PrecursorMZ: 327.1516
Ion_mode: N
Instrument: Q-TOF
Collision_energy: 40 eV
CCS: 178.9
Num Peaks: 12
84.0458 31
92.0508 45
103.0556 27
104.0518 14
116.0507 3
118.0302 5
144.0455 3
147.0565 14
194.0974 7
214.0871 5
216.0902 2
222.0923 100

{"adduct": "[M-H]-", "formula": "C19H21FN2O2", "fragments": "222.0923 C15H12NO-; 194.0974 C14H12N-; 147.0565 C8H7N2O-; 118.0302 C7H4NO-; 104.0518 C4H7FNO-; 103.0556 C8H7-; 92.0508 C6H6N-; 84.0458 C4H6NO-", "smiles": "CC(C)(F)C(=O)NC(Cc1ccccc1)C(=O)Nc1ccccc1"}
